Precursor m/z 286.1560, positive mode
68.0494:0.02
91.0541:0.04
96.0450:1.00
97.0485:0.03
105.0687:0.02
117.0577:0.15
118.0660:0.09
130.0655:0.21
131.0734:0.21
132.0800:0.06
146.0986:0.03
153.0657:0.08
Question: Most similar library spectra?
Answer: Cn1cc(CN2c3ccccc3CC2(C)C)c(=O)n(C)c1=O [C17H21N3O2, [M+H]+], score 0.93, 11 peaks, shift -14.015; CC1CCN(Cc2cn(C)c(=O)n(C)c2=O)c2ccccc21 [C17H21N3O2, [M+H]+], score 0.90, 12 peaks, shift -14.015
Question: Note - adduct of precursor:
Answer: [M+H]+
Question: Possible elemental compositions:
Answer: C11H22F3N3S (+0.2 ppm), C7H21FN7O2P (+3.1 ppm), C16H19N3O2 (+3.5 ppm); 20 CHNOPSFCl formulas within 10 ppm
Question: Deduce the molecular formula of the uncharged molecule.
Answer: C16H19N3O2
Question: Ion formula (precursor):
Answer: C16H20N3O2+
Question: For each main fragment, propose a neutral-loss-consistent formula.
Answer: 153.0657 C7H9N2O2+; 131.0734 C9H9N+; 130.0655 C9H8N+; 118.0660 C8H8N+; 117.0577 C8H7N+; 91.0541 C7H7+
Question: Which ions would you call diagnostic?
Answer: 91.0541 = benzyl/tropylium
Question: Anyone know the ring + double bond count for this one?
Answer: 9
Question: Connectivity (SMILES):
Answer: CC1CN(Cc2cn(C)c(=O)n(C)c2=O)c2ccccc21
Question: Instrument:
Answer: Bruker timsTOF Pro 2
Question: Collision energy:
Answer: 60 eV
Question: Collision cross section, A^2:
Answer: 166.8
